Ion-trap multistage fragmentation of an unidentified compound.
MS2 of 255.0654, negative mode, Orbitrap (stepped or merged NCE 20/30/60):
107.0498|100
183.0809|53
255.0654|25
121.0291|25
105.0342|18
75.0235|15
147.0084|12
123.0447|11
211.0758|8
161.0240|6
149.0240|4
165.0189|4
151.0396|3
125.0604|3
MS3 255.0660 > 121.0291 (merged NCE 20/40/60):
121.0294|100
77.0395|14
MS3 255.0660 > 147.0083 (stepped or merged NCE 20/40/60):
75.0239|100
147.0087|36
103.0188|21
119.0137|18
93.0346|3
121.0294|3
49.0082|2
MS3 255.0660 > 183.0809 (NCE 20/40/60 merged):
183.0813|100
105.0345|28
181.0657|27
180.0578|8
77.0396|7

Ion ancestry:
C15H11O4- -(C8H6O2)-> C7H5O2-
C15H11O4- -(C7H8O)-> C8H3O3-
C15H11O4- -(C2O3)-> C13H11O-
1. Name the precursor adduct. [M-H]-
2. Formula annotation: C15H12O4
3. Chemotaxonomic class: Benzoic acids and derivatives
4. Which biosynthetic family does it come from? Shikimates and Phenylpropanoids; Phenolic acids (C6-C1)
5. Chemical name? Monobenzyl phthalate
6. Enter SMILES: O=C(O)c1ccccc1C(=O)OCc1ccccc1
